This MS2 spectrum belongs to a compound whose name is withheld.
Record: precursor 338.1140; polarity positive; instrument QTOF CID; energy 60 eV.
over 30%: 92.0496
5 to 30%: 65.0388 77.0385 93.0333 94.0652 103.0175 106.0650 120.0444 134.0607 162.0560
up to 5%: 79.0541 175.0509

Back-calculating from [M+H]+, 338.1140 - 1.0073 yields a neutral mass of 337.1067 Da.
Mass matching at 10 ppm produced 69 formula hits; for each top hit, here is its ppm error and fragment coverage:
C11H15N9O2S -0.6 ppm, 100%
C18H15N3O4 +1.4 ppm, 100%
C15H16FN3O5 -2.0 ppm, 100%
Tie-break: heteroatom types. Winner C18H15N3O4 (+1.4 ppm, RDBE 13); runner-up C11H15N9O2S needs more element kinds.
Taking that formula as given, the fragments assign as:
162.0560 C9H8NO2+, loss of C9H8N2O2
134.0607 C8H8NO+, loss of C10H8N2O3
120.0444 C7H6NO+, loss of C11H10N2O3
106.0650 C7H8N+, loss of C11H8N2O4
103.0175 C7H3O+, loss of C11H13N3O3
94.0652 C6H8N+, loss of C12H8N2O4
92.0496 C6H6N+, loss of C12H10N2O4
79.0541 C6H7+, loss of C12H9N3O4
77.0385 C6H5+, loss of C12H11N3O4; phenyl
Fragment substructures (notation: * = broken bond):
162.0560 *C(=O)c1cccc(NC(C)=O)c1
134.0607 *c1cccc(NC(C)=O)c1
103.0175 *C(=O)c1cccc(*)c1
94.0652 *Nc1cccc(*)c1
What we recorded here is 3-acetamido-N-(2-methyl-1,3-dioxo-2,3-dihydro-1H-isoindol-5-yl)benzamide, with formula C18H15N3O4 and SMILES CC(=O)Nc1cccc(C(=O)Nc2ccc3c(c2)C(=O)N(C)C3=O)c1.
